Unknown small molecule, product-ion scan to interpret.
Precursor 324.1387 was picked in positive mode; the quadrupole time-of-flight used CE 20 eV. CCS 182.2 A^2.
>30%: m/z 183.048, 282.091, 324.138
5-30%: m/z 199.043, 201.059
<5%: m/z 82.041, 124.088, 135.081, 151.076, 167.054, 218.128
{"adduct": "[M+H]+", "formula": "C15H21N3O3S", "smiles": "O=S(=O)(Nc1cnn(C(C)C)c1)c1ccc(OC)c(C)c1C"}
